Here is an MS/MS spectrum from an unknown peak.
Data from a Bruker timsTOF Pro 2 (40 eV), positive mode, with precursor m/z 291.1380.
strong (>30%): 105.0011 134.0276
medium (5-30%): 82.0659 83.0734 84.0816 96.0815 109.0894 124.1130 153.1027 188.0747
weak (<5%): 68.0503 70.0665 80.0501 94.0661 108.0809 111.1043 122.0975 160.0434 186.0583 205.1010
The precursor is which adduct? [M+H]+
Suggest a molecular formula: C12H22N2O4S
SMILES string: S(=O)(=O)(C1CC1)N1CCC(NC(=O)C(C)OC)CC1
